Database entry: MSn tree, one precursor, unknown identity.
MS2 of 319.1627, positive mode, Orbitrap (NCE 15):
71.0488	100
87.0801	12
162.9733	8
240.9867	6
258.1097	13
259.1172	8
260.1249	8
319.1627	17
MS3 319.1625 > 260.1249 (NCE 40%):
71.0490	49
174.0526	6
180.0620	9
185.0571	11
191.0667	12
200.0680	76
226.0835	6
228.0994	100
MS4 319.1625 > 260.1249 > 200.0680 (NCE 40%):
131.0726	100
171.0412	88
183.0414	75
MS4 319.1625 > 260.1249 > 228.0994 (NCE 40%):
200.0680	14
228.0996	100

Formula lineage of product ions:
C15H22F3N2O2+ -(C2H5NO)-> C13H17F3NO+ -(C3H8O)-> C10H9F3N+
C15H22F3N2O2+ -(C2H5NO)-> C13H17F3NO+ -(CH4O)-> C12H13F3N+
Adduct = [M+H]+
Formula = C15H21F3N2O2
Smiles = COCCCCC(=NOCCN)c1ccc(C(F)(F)F)cc1
Name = fluvoxamine
